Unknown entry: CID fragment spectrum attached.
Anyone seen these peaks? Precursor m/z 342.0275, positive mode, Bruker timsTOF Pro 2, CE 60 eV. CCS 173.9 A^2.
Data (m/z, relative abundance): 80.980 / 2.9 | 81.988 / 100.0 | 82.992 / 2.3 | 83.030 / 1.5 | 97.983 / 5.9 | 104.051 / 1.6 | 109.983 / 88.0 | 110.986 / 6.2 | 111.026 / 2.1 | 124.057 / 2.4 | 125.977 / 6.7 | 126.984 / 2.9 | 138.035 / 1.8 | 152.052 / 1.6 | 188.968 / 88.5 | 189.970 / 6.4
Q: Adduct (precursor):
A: [M+H]+
Q: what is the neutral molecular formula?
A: C14H12FNO4S2
Q: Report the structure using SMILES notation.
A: CS(=O)(=O)c1csc(C(=O)N2CCOc3ccc(F)cc32)c1
